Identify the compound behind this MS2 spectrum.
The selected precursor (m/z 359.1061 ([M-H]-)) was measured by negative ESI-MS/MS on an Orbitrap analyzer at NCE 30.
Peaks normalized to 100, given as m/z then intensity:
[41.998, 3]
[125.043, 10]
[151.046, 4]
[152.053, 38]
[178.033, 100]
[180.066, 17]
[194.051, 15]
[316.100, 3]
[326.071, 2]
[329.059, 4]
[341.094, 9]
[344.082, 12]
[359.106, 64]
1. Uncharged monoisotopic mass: 360.1144
2. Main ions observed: 180.066 C9H10NO3-, 178.033 C9H8NOS-, 152.053 C8H10NS-
3. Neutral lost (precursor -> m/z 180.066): C9H9NOS
4. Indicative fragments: 41.998 = cyanate
5. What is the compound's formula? C18H20N2O4S
6. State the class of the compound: Benzene and substituted derivatives / Methoxybenzenes
7. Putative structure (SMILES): COc1ccc(C(=O)Nc2sc3c(c2C(N)=O)CCCC3)cc1OC
